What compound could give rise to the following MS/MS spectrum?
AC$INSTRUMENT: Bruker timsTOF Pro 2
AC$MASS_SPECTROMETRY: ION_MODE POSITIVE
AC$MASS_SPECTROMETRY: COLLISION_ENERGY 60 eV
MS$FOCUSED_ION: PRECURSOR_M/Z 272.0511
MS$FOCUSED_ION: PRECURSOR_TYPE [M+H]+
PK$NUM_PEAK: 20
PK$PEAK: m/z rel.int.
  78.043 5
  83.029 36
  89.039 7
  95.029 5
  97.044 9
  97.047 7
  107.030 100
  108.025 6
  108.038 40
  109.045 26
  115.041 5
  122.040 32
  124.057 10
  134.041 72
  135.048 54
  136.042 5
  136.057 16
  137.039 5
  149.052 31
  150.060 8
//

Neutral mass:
271.0427
Formula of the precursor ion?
C10H11FN3O3S+
Can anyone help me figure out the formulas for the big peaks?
149.052 C8H6FN2+; 108.038 C7H5F+; 107.030 C7H4F+
Propose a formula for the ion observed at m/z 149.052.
C8H6FN2+
Identify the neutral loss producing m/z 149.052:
C2H5NO3S
Indicative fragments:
109.045 = fluorobenzyl
What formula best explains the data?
C10H10FN3O3S
How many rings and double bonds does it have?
7
List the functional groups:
aniline nitrogen, sulfonamide, benzene ring, aryl fluoride
Identity:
N-[5-(5-fluoro-2-methylphenyl)-1,3,4-oxadiazol-2-yl]methanesulfonamide
What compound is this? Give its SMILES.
Cc1ccc(F)cc1-c1nnc(NS(C)(=O)=O)o1
